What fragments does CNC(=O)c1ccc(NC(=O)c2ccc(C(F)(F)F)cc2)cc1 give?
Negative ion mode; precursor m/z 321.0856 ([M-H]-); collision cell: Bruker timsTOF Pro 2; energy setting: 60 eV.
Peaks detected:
+++ [above 30% of base peak]: 145.027 [C7H4F3-], 118.030 [C7H4NO-] | ++ [5-30%]: 125.020 [C7H3F2-], 105.014 [C7H2F-]
CCS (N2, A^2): 174.6
